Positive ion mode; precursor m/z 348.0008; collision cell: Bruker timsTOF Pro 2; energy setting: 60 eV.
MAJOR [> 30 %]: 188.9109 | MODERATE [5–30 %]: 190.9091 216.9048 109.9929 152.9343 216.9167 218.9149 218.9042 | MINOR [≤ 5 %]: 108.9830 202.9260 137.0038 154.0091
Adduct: [M+H]+
Neutral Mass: 346.9924
Precursor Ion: C13H16BrClNO3+
Fragments: 216.9048 C7H3BrClO+, 188.9109 C6H3BrCl+, 152.9343 C6H2Br+, 109.9929 C6H3Cl+, 108.9830 C6H2Cl+
Formula: C13H15BrClNO3
Rdbe: 6
Groups: amide; alcohol; methoxy; benzene ring; pyrrolidine; aryl chloride; aryl bromide
Name: [(2S,4S)-1-(2-bromo-5-chlorobenzoyl)-4-methoxypyrrolidin-2-yl]methanol
Smiles: c1cc(Cl)cc(C(=O)N2CC(OC)CC2CO)c1Br
